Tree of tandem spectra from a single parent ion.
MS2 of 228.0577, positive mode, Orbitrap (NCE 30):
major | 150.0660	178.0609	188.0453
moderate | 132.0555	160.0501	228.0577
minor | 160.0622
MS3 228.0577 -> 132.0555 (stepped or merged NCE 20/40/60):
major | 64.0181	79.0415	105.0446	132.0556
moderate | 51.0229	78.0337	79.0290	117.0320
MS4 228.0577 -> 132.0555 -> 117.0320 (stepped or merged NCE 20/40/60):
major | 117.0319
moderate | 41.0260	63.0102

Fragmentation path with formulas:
C9H8F2N3O2+ -(C2H2F2O2)-> C7H6N3+ -(CH3)-> C6H3N3+
Q: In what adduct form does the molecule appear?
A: [M+H]+
Q: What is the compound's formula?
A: C9H7F2N3O2
Q: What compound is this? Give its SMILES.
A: Cn1ncc2nc(C(F)F)c(C(=O)O)cc21
